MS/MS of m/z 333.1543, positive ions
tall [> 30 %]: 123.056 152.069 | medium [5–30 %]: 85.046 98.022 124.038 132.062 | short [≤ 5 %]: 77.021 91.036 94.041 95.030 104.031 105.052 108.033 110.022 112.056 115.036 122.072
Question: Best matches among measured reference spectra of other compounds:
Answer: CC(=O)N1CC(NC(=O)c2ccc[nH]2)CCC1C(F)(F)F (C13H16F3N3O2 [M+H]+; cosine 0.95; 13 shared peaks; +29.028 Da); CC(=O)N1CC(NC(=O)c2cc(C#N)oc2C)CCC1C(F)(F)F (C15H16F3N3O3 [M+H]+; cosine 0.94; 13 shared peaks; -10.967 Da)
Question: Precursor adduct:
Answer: [M+H]+
Question: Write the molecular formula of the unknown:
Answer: C14H19F3N4O2
Question: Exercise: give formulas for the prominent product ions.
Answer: 152.069 C6H9F3N+; 132.062 C6H8F2N+; 124.038 C4H5F3N+
Question: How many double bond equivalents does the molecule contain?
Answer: 6
Question: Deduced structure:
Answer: CCc1cc(C(=O)NC2CCC(C(F)(F)F)N(C(C)=O)C2)[nH]n1
Question: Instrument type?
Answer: Bruker timsTOF Pro 2
Question: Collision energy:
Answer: 60 eV
Question: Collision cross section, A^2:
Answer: 172.0
